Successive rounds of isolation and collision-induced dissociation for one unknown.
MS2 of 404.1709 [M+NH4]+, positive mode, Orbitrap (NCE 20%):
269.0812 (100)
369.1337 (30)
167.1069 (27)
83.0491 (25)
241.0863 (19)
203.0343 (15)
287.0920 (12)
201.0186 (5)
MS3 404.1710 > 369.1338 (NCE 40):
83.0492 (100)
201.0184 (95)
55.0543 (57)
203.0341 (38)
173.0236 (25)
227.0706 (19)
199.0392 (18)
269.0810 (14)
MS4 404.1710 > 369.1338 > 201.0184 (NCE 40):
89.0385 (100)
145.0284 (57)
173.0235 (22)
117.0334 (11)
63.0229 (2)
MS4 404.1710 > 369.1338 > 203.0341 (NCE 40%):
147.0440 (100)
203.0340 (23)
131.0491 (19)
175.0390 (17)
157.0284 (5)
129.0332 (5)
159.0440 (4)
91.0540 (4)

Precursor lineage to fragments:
C21H26NO7+ -(H5NO)-> C21H21O6+ -(C10H16O2)-> C11H5O4+
C21H26NO7+ -(H5NO)-> C21H21O6+ -(C10H14O2)-> C11H7O4+
{"formula": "C21H22O7", "class": "Phenylpropanoids and polyketides > Coumarins and derivatives > Furanocoumarins", "smiles": "CC=C(C)C(=O)OC(C)(C)C(O)COc1c2occc2cc2ccc(=O)oc12"}
